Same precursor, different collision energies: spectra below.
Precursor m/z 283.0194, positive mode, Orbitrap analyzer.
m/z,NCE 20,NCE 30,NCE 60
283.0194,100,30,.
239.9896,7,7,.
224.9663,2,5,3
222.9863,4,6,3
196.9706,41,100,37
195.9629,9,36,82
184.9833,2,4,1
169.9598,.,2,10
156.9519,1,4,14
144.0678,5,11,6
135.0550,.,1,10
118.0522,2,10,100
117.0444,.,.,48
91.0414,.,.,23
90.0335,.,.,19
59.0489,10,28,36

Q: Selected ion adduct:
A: [M+H]+
Q: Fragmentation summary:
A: 156.9519 C5H4BrN+, 59.0489 C3H7O+
Q: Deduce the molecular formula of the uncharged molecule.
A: C10H11BrN4O
Q: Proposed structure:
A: c1(Br)cncc(-c2cn(CCOC)nn2)c1
